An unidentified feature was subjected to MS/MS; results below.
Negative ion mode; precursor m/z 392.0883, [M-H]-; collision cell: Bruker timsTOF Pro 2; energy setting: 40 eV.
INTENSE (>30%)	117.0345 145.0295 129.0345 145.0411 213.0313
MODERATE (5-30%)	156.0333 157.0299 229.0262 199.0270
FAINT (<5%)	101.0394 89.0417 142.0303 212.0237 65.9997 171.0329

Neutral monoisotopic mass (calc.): 393.0961. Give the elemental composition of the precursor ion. C20H14N3O6-. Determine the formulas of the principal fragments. 145.0295 C9H5O2-, 129.0345 C9H5O-, 117.0345 C8H5O-. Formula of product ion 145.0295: C9H5O2-. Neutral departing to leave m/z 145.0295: C11H9N3O4. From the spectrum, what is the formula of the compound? C20H15N3O6. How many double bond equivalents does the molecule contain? 15. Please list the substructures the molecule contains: amide, methoxy, benzene ring. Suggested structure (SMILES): COc1ccc(-c2nonc2NC(=O)c2cc3ccccc3oc2=O)cc1OC.
